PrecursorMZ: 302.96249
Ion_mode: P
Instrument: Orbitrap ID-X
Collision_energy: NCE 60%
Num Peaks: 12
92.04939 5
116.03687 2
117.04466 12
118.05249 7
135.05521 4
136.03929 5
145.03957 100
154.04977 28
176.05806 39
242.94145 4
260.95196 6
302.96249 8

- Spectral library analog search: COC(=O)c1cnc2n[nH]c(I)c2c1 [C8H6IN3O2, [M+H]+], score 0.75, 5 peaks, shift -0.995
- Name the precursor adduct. [M+H]+
- Which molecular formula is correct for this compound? C9H7IN2O2
- Enter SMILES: COC(=O)c1ccc2ncc(I)n2c1
